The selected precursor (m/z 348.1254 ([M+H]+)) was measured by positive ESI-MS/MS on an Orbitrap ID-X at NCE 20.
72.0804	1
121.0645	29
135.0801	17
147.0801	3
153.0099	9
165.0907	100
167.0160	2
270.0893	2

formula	C18H21NO4S
groups	amide; alcohol; methoxy; benzene ring; thiophene
smiles	COc1ccc(C(CCO)NC(=O)c2cc3c(s2)CCOC3)cc1
